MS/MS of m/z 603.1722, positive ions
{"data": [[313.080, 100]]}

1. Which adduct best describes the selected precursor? [2M+Na]+
2. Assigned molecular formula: C14H14N2O5
3. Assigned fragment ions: 313.080 C14H14N2NaO5+
4. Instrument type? Bruker timsTOF Pro 2
5. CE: 20/40/60 eV combined
6. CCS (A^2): 237.3
